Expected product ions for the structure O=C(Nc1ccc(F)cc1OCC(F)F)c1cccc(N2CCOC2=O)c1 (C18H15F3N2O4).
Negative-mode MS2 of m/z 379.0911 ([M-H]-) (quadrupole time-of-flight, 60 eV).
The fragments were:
- large, > 30 %: 152.015
- medium, 5–30 %: 86.025 95.031 136.021 176.015
- small, ≤ 5 %: 115.042 126.037 149.028
